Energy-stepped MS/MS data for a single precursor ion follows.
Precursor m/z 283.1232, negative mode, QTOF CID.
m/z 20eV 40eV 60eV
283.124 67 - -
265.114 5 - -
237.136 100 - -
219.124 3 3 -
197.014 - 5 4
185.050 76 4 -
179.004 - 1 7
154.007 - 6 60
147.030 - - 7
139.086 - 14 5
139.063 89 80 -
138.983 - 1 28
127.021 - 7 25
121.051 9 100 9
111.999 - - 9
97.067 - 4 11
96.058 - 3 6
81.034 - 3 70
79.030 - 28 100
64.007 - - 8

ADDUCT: [M-H]-
FORMULA: C12H20N4O2S
SMILES: CSc1nn(C)c(NC(=O)CC(C)(C)C)c1C(N)=O
